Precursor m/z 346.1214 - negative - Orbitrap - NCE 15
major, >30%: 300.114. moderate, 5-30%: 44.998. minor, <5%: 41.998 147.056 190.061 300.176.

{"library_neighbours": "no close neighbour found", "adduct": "[M+HCOO]-", "candidate_formulas": "C7H18F2N7O2P (+1.4 ppm), C10H24ClN3O3S (+1.7 ppm), C16H16FN3O2 (+1.8 ppm); 17 CHNOPSFCl formulas within 5 ppm", "formula": "C16H16FN3O2", "diagnostic_ions": "41.998 = cyanate", "smiles": "O=C(Cc1cccc(F)c1)NC1CCc2n[nH]c(=O)cc2C1"}
